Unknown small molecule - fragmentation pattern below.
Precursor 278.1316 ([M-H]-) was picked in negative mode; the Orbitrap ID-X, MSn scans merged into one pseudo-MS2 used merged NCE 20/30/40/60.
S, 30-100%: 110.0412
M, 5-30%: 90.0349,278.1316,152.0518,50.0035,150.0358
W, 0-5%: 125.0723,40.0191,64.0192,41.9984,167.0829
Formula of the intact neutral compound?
C14H18FN3O2
Assigned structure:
CCC1C(=O)NCCN1CC(=O)Nc1cccc(F)c1
